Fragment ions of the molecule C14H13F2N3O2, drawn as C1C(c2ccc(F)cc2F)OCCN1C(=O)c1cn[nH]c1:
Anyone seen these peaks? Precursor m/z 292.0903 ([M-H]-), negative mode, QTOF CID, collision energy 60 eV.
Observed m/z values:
66.022:5[C3H2N2-] 67.030:11[C3H3N2-] 73.008:14[C6H-] 84.045:4[C4H6NO-] 92.025:28[C4H2N3-] 93.015:100[C6H2F-] 95.026:5[C4H3N2O-] 106.041:7[C5H4N3-] 107.025:7[C5H3N2O-] 113.020:39[C6H3F2-] 119.029:5[C8H4F-] 126.034:63 134.040:26[C8H5FN-] 135.026:7 146.041:24[C9H5FN-] 160.056:4[C10H7FN-]
CCS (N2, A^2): 169.6
